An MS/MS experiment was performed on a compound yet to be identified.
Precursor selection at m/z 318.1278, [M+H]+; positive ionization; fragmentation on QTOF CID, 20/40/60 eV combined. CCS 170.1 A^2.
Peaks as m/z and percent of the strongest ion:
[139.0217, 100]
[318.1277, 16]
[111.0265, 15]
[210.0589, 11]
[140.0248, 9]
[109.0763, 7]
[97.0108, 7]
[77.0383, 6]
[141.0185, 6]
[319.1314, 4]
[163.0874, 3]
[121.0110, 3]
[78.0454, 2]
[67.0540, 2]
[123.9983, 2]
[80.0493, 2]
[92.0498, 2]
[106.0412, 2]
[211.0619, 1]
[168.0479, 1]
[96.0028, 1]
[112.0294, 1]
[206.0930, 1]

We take [M+H]+, so the intact neutral weighs 318.1278 - 1.0073 = 317.1205 Da.
Entry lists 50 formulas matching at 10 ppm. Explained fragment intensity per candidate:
C13H20FN3O3S -1.3 ppm, 86%
C16H19N3O2S +2.3 ppm, 88%
C9H16FN9OS +7.2 ppm, 81%
C13H23N3O2S2 -8.3 ppm, 83%
Result: C16H19N3O2S (+2.3 ppm, RDBE 9). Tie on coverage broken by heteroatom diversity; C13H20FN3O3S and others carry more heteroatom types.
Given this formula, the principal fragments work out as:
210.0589 C10H12NO2S+, loss of C6H8N2
139.0217 C7H7OS+, loss of C9H13N3O
111.0265 C6H7S+, loss of C10H13N3O2
109.0763 C6H9N2+, loss of C10H11NO2S
97.0108 C5H5S+, loss of C11H15N3O2
Candidate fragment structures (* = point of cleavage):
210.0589 *C(=O)CCNC(=O)c1sccc1CC
139.0217 *C(=O)c1sccc1CC
111.0265 *c1sccc1CC
109.0763 *NCc1ccncc1
Solution: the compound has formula C16H19N3O2S and SMILES CCc1ccsc1C(=O)NCCC(=O)NCc1ccncc1.
